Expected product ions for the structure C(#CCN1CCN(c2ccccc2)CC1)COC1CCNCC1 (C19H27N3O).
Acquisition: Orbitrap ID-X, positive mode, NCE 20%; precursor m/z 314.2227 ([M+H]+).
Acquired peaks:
- (314.2224,100) "C19H28N3O+"
- (152.1068,36) "C9H14NO+"
- (231.1491,30) "C14H19N2O+"
- (84.0806,19) "C5H10N+"
- (175.1229,6) "C11H15N2+"
- (213.1386,3) "C14H17N2+"
- (160.0993,3) "C10H12N2+"
